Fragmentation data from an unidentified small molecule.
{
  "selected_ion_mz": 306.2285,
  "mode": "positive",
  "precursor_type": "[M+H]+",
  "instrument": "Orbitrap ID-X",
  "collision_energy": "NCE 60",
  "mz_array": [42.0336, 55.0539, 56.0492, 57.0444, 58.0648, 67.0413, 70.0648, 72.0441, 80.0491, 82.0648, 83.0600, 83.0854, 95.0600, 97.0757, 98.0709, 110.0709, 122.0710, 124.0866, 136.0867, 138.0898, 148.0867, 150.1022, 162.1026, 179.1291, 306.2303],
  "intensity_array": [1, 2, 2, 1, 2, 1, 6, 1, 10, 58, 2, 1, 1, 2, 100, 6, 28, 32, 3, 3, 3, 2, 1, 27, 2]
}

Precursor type [M+H]+; M(neutral) = 306.2285 - 1.0073 = 305.2212 Da.
Note: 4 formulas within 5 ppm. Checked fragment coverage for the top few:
C16H27N5O -1.1 ppm, 100%
C15H31NO5 +3.3 ppm, 5%
C13H28FN5O2 -4.8 ppm, 61%
Best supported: C16H27N5O, mass error -1.1 ppm, RDBE 6.
MS2 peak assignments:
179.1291 C9H15N4+, loss of C7H13NO
124.0866 C6H10N3+, loss of C10H18N2O
122.0710 C6H8N3+, loss of C10H20N2O
110.0709 C5H8N3+, loss of C11H20N2O
98.0709 C4H8N3+, loss of C12H20N2O
82.0648 C5H8N+, loss of C11H20N4O
80.0491 C5H6N+, loss of C11H22N4O
Each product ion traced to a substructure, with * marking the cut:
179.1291 *CN1CCN(c2nccn2C)CC1
98.0709 *N(*)c1nccn1C
Identified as N1(CC(=O)NC2CCCCC2)CCN(c2nccn2C)CC1 (molecular formula C16H27N5O).
